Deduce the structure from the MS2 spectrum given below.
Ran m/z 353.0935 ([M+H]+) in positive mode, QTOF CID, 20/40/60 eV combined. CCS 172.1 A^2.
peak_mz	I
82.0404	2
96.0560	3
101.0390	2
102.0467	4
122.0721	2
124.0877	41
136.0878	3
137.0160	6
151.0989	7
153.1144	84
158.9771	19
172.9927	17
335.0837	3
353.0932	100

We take [M+H]+, so the intact neutral weighs 353.0935 - 1.0073 = 352.0862 Da.
Taking C16H18Cl2N4O from the 123 candidates at 10 ppm (+1.3 ppm error, RDBE 9).
Consistent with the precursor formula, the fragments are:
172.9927 C8H7Cl2+, loss of C8H12N4O
158.9771 C7H5Cl2+, loss of C9H14N4O
153.1144 C7H13N4+, loss of C9H6Cl2O
137.0160 C8H6Cl+, loss of C8H13ClN4O
124.0877 C6H10N3+, loss of C10H9Cl2NO
Compound: O=C(CCc1ccc(Cl)cc1Cl)N1CCCC(c2nnc[nH]2)C1; Formula: C16H18Cl2N4O
